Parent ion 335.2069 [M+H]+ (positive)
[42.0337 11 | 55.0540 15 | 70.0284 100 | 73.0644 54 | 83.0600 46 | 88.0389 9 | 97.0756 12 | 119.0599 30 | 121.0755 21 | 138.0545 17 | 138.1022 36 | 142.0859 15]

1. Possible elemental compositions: C16H30O7 (+1.4 ppm), C17H26N4O3 (-2.6 ppm), C17H29ClF2N2 (+2.7 ppm), C10H26N10OS (-4.6 ppm); 11 CHNOPSFCl formulas within 5 ppm
2. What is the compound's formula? C17H26N4O3
3. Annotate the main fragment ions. 138.1022 C7H12N3+; 119.0599 C7H7N2+; 83.0600 C4H7N2+; 73.0644 C4H9O+; 70.0284 C3H4NO+
4. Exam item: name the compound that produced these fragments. (4S,5S)-4-(2,2-dimethylmorpholine-4-carbonyl)-1-ethyl-5-(1-methyl-1H-imidazol-2-yl)pyrrolidin-2-one
5. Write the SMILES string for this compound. CCN1C(=O)CC(C(=O)N2CCOC(C)(C)C2)C1c1nccn1C
6. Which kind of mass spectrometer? Orbitrap ID-X
7. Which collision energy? NCE 60%
